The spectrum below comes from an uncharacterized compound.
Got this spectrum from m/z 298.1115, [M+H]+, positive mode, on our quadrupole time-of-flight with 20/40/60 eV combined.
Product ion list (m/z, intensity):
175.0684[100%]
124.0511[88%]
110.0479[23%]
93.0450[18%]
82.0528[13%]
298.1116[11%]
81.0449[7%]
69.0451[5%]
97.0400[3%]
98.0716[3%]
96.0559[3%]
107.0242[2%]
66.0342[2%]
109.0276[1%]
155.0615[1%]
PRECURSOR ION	C12H14F2N5O2+
FORMULA	C12H13F2N5O2
SMILES	Cn1cc(NC(=O)Nc2cccc(OCC(F)F)n2)cn1
